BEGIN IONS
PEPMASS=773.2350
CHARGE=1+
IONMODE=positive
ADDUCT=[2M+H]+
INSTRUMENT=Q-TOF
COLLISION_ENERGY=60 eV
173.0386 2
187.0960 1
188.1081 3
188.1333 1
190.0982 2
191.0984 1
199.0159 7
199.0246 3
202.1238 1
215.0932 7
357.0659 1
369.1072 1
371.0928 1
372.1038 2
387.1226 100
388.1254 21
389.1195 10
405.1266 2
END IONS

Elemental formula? C19H19ClN4O3. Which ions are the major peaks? 215.0932 C11H11N4O+, 199.0159 C9H8ClO3+. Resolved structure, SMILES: COc1cc(C(=O)Nc2cc(-c3n[nH]c(C)n3)ccc2C)cc(Cl)c1OC.
